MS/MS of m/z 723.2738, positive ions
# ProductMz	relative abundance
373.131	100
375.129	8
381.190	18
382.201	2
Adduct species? [2M+Na]+. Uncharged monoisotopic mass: 350.1413. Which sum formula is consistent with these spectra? C16H22N4O3S. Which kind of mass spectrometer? Bruker timsTOF Pro 2. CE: 20 eV. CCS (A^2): 268.6.
